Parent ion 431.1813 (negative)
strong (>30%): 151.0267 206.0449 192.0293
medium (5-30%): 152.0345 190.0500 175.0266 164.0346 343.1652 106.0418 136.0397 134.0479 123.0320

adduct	[M+HCOO]-
formula	C21H26N2O5
precursor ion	C22H27N2O7-
fragments	206.0449 C10H8NO4-, 192.0293 C9H6NO4-, 190.0500 C10H8NO3-, 152.0345 C7H6NO3-, 151.0267 C7H5NO3-
class	Benzoxazines / Benzoxazinones
name	Olodaterol
smiles	COc1ccc(CC(C)(C)NCC(O)c2cc(O)cc3c2OCC(=O)N3)cc1
instrument	Orbitrap ID-X
collision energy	NCE 60%
